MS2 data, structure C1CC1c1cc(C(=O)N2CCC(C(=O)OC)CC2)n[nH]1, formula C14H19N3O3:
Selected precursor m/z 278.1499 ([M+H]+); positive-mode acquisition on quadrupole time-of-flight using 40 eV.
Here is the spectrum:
144.103/5.6,
135.056/100.0,
112.076/5.5,
84.081/2.7,
77.039/26.4
